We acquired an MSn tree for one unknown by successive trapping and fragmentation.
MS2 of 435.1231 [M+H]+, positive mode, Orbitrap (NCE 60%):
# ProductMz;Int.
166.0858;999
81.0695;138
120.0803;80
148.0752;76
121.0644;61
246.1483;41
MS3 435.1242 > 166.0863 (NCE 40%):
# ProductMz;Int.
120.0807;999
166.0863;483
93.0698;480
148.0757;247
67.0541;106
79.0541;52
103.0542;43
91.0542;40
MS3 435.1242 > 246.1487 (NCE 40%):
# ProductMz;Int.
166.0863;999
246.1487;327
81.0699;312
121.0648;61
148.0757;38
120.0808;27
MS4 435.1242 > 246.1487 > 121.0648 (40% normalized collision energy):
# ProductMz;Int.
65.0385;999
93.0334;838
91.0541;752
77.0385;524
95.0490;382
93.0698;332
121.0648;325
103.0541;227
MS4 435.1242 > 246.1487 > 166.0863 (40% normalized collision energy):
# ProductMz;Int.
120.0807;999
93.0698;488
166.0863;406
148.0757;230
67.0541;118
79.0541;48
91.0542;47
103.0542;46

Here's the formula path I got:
C22H25Cl2N2O3+ -(C13H13Cl2NO)-> C9H12NO2+
C22H25Cl2N2O3+ -(C7H5Cl2NO)-> C15H20NO2+ -(C7H11NO)-> C8H9O+
C22H25Cl2N2O3+ -(C7H5Cl2NO)-> C15H20NO2+ -(C6H8)-> C9H12NO2+
formula	C22H24Cl2N2O3
smiles	O=C(Nc1ccc(Cl)c(Cl)c1)C1CCC(N2C(=O)C3C4CCC(C4)C3C2=O)CC1
